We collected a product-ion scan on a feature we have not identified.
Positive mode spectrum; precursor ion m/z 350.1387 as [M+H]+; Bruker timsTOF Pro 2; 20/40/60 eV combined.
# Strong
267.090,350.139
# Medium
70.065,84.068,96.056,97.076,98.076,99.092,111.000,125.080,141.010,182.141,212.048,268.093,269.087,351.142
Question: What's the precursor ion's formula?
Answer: C16H21ClN5O2+
Question: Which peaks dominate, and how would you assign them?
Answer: 267.090 C13H16ClN2O2+, 212.048 C10H11ClNO2+, 141.010 C7H6ClO+, 111.000 C6H4Cl+, 99.092 C5H11N2+, 97.076 C5H9N2+, 96.056 C4H6N3+, 70.065 C4H8N+
Question: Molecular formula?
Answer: C16H20ClN5O2
Question: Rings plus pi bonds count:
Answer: 9
Question: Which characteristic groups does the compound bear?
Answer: amide, tertiary amine, benzene ring, piperazine, aryl chloride
Question: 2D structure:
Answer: Cc1nc(CN2CCN(C(=O)COc3ccc(Cl)cc3)CC2)n[nH]1
